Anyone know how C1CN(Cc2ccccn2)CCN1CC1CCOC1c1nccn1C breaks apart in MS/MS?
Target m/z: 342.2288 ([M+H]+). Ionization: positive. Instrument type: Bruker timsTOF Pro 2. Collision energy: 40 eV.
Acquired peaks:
strong (>30%): 98.084 147.092 165.103 190.135
medium (5-30%): 92.050 97.076 106.065 118.065 133.076 135.092 208.146 342.228
